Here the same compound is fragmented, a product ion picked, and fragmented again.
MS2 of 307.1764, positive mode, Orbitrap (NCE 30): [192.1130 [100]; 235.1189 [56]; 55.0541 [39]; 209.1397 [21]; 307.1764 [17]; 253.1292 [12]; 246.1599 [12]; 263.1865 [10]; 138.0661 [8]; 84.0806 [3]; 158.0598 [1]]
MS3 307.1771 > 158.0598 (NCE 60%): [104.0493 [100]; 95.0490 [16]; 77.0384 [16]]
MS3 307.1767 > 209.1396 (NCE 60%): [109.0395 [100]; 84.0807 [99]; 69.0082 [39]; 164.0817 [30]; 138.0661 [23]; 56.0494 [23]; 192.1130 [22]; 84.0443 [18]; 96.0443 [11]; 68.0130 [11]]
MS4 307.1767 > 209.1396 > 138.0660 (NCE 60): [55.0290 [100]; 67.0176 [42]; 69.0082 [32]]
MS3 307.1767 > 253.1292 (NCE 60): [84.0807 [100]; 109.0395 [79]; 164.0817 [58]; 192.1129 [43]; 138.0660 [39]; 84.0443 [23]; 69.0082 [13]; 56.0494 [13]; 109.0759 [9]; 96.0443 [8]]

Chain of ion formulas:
C15H23N4O3+ -(C5H6O2)-> C10H17N4O+ -(C4H9N)-> C6H8N3O+
C15H23N4O3+ -(C4H6)-> C11H17N4O3+
State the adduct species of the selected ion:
[M+H]+
Based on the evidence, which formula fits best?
C15H22N4O3
What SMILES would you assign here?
n1c(C)cc(=O)[nH]c1N1CCCC(NC(=O)OCC2CC2)C1
